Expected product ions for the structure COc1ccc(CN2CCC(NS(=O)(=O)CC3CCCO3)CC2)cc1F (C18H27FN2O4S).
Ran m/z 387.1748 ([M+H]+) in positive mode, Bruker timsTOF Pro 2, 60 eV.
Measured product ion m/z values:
INTENSE [> 30 %]: 139.056 [C8H8FO+]. MODERATE [5–30 %]: 77.039 [C6H5+] 105.034. FAINT [≤ 5 %]: 91.055 [C7H7+] 96.037 [C6H5F+] 109.045 [C7H6F+] 124.033 [C7H5FO+].
CCS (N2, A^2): 190.1
